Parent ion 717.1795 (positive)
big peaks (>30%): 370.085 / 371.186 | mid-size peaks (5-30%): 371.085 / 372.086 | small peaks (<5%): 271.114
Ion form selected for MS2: [2M+Na]+
Which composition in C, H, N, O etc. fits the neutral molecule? C16H17N3O4S
MS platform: Bruker timsTOF Pro 2
CE: 60 eV
CCS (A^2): 248.9
